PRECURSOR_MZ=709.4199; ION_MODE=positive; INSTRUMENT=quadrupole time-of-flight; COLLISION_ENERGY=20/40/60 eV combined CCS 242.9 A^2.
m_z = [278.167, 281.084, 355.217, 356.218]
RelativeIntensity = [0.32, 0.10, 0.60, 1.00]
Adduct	[2M+H]+
Formula	C20H26N4O2
Precursor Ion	C40H53N8O4+
Groups	amide, lactam, benzene ring, pyrazole
Name	5-[2-(3,5-diethyl-1-methyl-1H-pyrazol-4-yl)acetyl]-3-methyl-2,3,4,5-tetrahydro-1H-1,5-benzodiazepin-2-one
Smiles	CCc1nn(C)c(CC)c1CC(=O)N1CC(C)C(=O)Nc2ccccc21
